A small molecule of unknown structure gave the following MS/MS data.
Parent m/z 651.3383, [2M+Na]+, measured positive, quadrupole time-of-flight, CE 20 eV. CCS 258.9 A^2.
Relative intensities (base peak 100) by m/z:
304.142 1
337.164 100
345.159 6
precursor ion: C34H44N8NaO4+
fragments: 337.164 C17H22N4NaO2+
formula: C17H22N4O2
smiles: CC(NC(=O)C(=O)Nc1ccn(C)n1)C(C)(C)c1ccccc1
